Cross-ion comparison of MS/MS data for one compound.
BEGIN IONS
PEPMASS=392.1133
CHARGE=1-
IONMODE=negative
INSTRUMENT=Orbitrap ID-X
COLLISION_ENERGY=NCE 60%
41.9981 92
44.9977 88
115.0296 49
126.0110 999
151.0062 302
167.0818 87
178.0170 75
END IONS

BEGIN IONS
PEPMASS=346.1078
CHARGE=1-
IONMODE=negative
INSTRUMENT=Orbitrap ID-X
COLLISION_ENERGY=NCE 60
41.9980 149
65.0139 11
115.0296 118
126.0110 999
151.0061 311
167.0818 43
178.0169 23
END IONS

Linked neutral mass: 347.1151 from 392.1133 as [M+HCOO]-; 347.1151 from 346.1078 as [M-H]-
Empirical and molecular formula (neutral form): C16H18ClN5O2. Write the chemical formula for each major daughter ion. from the [M+HCOO]- precursor, 178.0170 C8H5ClN3-; 167.0818 C8H11N2O2-; 41.9981 CNO-. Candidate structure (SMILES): NC(=O)C1(NC(=O)c2cnn(-c3ccc(Cl)cc3)n2)CCCCC1.
